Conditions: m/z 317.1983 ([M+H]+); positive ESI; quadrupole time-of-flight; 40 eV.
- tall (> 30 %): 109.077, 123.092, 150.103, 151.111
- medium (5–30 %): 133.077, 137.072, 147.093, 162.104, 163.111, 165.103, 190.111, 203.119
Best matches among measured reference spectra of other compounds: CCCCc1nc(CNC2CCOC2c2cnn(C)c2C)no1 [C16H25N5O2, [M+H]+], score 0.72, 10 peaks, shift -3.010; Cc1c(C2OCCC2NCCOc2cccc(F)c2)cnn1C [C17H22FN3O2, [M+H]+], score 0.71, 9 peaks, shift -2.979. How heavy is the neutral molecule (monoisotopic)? 316.1899. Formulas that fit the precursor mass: C14H25FN4O3 (-0.1 ppm), C9H26ClFN8O (+2.6 ppm), C17H24N4O2 (+3.5 ppm), C14H25F5N2 (-8.7 ppm); 19 CHNOPSFCl formulas within 10 ppm. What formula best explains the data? C17H24N4O2. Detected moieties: secondary amine, pyrazole. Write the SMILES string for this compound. Cc1c(C2OCCC2NCc2noc3c2CCCC3)cnn1C.
